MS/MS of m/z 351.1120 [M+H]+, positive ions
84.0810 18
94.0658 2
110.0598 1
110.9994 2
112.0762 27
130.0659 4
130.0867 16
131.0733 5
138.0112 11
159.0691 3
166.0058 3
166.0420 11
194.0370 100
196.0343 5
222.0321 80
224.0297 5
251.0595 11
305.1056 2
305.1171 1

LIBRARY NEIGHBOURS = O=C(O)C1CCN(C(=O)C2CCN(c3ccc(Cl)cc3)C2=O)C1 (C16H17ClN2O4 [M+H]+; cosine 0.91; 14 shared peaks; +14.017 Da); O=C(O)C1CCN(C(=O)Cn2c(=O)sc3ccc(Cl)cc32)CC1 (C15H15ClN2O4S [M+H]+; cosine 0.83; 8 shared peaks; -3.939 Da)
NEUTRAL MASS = 350.1033
CANDIDATE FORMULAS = C13H20FN2O6P (+1.2 ppm), C12H16F2N4O6 (+2.7 ppm), C17H19ClN2O4 (+4.0 ppm), C21H19O3P (-7.0 ppm), C13H15FN8OS (-7.5 ppm); 103 CHNOPSFCl formulas within 10 ppm
FORMULA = C17H19ClN2O4
PRECURSOR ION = C17H20ClN2O4+
DIAGNOSTIC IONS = 84.0810 = tetrahydropyridinium (piperidine type)
SMILES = O=C(O)C1CCN(C(=O)C2CCN(c3ccc(Cl)cc3)C2=O)CC1
INSTRUMENT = Bruker timsTOF Pro 2
COLLISION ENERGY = 40 eV
CCS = 183.8
